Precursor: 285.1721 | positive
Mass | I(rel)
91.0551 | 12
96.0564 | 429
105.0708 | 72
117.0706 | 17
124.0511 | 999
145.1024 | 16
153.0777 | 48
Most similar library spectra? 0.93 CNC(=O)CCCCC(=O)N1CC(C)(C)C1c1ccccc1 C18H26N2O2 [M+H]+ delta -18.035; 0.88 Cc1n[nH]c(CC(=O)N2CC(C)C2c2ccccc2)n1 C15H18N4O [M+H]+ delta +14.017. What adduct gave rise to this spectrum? [M+H]+. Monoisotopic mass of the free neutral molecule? 284.1637. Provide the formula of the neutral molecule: C16H20N4O. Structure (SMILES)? O=C(Cc1nc(C)n[nH]1)N1CC(C)(C)C1c1ccccc1. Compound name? 1-(3,3-dimethyl-2-phenylazetidin-1-yl)-2-(3-methyl-1H-1,2,4-triazol-5-yl)ethan-1-one. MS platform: Bruker timsTOF Pro 2. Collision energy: 40 eV.
